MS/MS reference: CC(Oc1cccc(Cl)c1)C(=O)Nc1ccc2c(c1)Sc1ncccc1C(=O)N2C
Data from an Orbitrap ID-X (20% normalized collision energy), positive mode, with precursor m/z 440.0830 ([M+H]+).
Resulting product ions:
strong (>30%): 258.0692 284.0851 440.0818
medium (5-30%): 155.0255 407.1021
weak (<5%): 225.0895 257.0614 279.1000 280.1081 312.0799
